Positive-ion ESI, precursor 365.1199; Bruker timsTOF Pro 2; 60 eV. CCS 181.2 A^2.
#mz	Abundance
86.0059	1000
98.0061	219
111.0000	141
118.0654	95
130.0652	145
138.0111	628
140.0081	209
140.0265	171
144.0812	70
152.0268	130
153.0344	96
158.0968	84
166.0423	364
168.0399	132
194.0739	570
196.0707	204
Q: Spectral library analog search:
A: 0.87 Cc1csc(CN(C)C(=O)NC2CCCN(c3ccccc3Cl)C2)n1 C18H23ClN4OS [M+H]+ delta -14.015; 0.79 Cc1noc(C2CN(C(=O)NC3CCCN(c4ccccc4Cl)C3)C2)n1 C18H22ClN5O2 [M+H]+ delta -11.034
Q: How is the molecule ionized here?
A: [M+H]+
Q: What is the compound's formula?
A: C17H21ClN4OS
Q: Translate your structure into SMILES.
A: c1cccc(N2CCCC(NC(=O)N(C)Cc3nccs3)C2)c1Cl
